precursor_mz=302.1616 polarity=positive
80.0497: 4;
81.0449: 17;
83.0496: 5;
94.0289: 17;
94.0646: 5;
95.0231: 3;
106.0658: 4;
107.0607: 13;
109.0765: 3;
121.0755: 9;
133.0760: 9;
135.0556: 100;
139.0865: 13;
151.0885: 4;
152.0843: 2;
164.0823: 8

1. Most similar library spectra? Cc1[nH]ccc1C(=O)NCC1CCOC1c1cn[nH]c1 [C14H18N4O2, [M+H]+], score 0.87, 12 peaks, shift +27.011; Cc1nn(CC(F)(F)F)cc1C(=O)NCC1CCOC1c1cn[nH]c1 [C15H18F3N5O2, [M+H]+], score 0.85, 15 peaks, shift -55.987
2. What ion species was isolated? [M+H]+
3. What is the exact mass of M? 301.1539
4. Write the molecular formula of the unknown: C15H19N5O2
5. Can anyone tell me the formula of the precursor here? C15H20N5O2+
6. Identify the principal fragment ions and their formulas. 135.0556 C7H7N2O+, 94.0289 C5H4NO+, 81.0449 C4H5N2+
7. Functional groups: amide; pyrazole; pyrimidine
8. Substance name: 2,4-dimethyl-N-{[(2S,3R)-2-(1H-pyrazol-4-yl)oxolan-3-yl]methyl}pyrimidine-5-carboxamide
9. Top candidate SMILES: Cc1ncc(C(=O)NCC2CCOC2c2cn[nH]c2)c(C)n1
10. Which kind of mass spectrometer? Bruker timsTOF Pro 2
11. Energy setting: 40 eV
12. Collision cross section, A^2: 171.6
